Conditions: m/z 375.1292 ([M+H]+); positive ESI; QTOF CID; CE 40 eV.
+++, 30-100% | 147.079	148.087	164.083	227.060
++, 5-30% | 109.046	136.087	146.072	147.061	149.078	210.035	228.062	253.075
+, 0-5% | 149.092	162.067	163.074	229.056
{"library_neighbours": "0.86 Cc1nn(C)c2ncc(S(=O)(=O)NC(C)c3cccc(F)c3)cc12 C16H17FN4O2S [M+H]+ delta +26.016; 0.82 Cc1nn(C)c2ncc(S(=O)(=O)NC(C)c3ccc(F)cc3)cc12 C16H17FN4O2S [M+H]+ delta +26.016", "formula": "C18H19FN4O2S", "name": "1,3-dimethyl-N-[(1r,3r)-3-(3-fluorophenyl)cyclobutyl]-1H-pyrazolo[3,4-b]pyridine-5-sulfonamide", "smiles": "c1ccc(C2CC(NS(=O)(=O)c3cnc4c(c3)c(C)nn4C)C2)cc1F"}
